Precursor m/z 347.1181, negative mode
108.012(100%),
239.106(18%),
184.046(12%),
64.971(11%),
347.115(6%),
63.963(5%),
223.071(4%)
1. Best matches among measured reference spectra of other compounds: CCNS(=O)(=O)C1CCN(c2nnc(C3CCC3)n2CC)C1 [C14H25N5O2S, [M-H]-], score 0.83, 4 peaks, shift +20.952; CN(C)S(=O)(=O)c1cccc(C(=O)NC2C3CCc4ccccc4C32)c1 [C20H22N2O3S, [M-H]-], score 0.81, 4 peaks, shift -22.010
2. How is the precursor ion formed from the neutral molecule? [M-H]-
3. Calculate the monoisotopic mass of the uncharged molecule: 348.1256
4. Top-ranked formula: C16H20N4O3S
5. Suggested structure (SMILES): CN(C)S(=O)(=O)c1cccc(C(=O)Nc2cc(C3CC3)n(C)n2)c1
6. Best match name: N-(5-cyclopropyl-1-methyl-1H-pyrazol-3-yl)-3-(dimethylsulfamoyl)benzamide
7. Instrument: Bruker timsTOF Pro 2
8. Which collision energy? 40 eV
9. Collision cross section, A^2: 192.4
